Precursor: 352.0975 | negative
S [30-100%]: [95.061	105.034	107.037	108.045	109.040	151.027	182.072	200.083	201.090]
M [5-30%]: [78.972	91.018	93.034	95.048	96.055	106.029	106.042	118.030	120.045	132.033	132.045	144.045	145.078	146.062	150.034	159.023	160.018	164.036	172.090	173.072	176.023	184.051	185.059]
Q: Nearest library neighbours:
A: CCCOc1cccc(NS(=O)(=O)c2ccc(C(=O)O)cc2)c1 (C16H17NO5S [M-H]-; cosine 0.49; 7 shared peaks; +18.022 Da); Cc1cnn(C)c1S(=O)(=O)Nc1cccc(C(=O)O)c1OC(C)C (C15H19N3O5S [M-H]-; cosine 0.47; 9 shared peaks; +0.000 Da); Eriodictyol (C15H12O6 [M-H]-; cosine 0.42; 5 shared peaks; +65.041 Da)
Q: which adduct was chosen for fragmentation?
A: [M-H]-
Q: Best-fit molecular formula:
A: C15H19N3O5S
Q: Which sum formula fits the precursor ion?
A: C15H18N3O5S-
Q: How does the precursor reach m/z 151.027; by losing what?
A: C8H13N2O2S
Q: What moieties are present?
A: carboxylic acid; aniline nitrogen; sulfonamide; benzene ring; pyrazole
Q: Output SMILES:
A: CCCOc1ccc(C(=O)O)cc1NS(=O)(=O)c1c(C)cnn1C
Q: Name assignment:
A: 3-(1,4-dimethyl-1H-pyrazole-5-sulfonamido)-4-propoxybenzoic acid
Q: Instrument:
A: Bruker timsTOF Pro 2
Q: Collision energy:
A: 60 eV
Q: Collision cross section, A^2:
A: 186.2
